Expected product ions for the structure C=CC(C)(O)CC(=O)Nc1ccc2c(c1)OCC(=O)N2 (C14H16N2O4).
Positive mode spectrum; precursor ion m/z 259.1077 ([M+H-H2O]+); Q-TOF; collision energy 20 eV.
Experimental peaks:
69.0700:0.194(C5H9+)  95.0491:0.033(C6H7O+)  163.0510:1.000(C8H7N2O2+)  191.0456:0.452(C9H7N2O3+)  217.0976:0.088(C12H13N2O2+)  259.1084:0.246(C14H15N2O3+)
